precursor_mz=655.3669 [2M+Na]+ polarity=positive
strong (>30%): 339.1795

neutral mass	316.1899
formula	C17H24N4O2
fragments	339.1795 C17H24N4NaO2+
name	1-[2-(3-methoxyphenyl)-2-methylpropyl]-3-[(1-methyl-1H-pyrazol-5-yl)methyl]urea
smiles	COc1cccc(C(C)(C)CNC(=O)NCc2ccnn2C)c1
instrument	Bruker timsTOF Pro 2
collision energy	20/40/60 eV combined
ccs	240.6
